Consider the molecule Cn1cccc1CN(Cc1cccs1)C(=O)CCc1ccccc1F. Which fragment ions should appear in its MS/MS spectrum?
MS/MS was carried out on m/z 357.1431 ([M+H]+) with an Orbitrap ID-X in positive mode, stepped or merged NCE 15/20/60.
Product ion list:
[276.085, 2%]
[126.037, 17%]
[97.011, 21%]
[94.065, 100%]
[53.039, 2%]
